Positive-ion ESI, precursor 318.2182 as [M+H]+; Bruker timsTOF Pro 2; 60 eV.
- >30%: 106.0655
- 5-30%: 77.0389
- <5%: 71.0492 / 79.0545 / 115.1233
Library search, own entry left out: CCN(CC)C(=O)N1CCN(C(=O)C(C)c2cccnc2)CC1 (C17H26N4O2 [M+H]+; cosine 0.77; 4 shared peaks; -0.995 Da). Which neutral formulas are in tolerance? C11H27N9S (-0.3 ppm), C18H27N3O2 (+1.9 ppm), C8H25F2N9O2 (+3.1 ppm), C15H31N3O2S (-8.7 ppm); 12 CHNOPSFCl formulas within 10 ppm. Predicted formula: C18H27N3O2. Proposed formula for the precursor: C18H28N3O2+. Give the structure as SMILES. CCN1CCN(Cc2ccc(NC(=O)C3CCCO3)cc2)CC1.
